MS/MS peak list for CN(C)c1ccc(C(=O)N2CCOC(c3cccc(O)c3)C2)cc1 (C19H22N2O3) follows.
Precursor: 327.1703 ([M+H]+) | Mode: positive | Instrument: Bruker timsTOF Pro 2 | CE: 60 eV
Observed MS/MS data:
<moz>148.0762 120.0815 105.0578 91.0547 77.0393 104.0498 79.0549 118.0657 93.0701 92.0501 119.0732 103.0546 146.0967 92.0628 80.0502 181.0643</moz>
<relInt>1000 447 303 260 251 150 144 96 94 75 55 47 33 32 31 20</relInt>
<ann>"C9H10NO+" "C8H10N+" "C7H7N+" "C7H7+" "C6H5+" "C7H6N+" "C6H7+" "C8H8N+" "C7H9+" "C6H6N+" "C8H9N+" "C8H7+" "C10H12N+" "C7H8+" "C5H6N+" ""</ann>
Ion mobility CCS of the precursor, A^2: 182.2
